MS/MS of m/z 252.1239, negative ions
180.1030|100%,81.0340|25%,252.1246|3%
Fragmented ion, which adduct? [M-H]-
Exact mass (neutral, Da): 253.1314
Possible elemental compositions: C11H21F2NOS (-0.1 ppm), C13H19NO4 (-0.9 ppm), C7H20N5O3P (+3.2 ppm), C11H18F3NO2 (+8.7 ppm), C11H24FNS2 (-8.9 ppm); 10 CHNOPSFCl formulas within 10 ppm
Assigned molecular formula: C13H19NO4
Assign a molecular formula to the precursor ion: C13H18NO4-
Assigned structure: Cc1ccoc1C(=O)N(CCC(=O)O)CC(C)C
Identify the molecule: 3-[1-(3-methylfuran-2-yl)-N-(2-methylpropyl)formamido]propanoic acid
Instrument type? Bruker timsTOF Pro 2
CE: 20 eV
CCS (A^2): 165.0
